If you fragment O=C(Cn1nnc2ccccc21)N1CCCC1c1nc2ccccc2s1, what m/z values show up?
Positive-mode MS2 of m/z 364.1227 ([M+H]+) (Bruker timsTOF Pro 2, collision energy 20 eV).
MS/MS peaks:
70.065 39 [C4H8N+]
132.045 71
149.030 80 [C8H7NS+]
149.072 37
173.108 26
188.054 129 [C11H10NS+]
190.063 24
201.103 194
203.064 40 [C11H11N2S+]
215.064 23 [C12H11N2S+]
217.080 59 [C12H13N2S+]
227.064 44 [C13H11N2S+]
228.070 23 [C13H12N2S+]
239.064 122
245.075 1000 [C13H13N2OS+]
247.075 72
308.121 32
336.117 76
364.123 337 [C19H18N5OS+]
CCS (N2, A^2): 181.1
